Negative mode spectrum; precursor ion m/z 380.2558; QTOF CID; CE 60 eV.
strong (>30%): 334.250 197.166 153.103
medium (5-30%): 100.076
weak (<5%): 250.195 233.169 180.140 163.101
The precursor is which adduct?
[M+HCOO]-
If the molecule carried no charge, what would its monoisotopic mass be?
335.2573
What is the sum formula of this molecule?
C19H33N3O2
Peak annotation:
334.250 C19H32N3O2-, 197.166 C11H21N2O-, 153.103 C8H13N2O-, 100.076 C5H10NO-
Neutral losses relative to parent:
CH2O2 (formic acid from the adduct) to 334.250
Structure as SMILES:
CC(C)(C)C(=O)NC1CCCC1CNC(=O)C1CN2CCC1CC2
Name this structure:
N-{[2-(2,2-dimethylpropanamido)cyclopentyl]methyl}-1-azabicyclo[2.2.2]octane-3-carboxamide
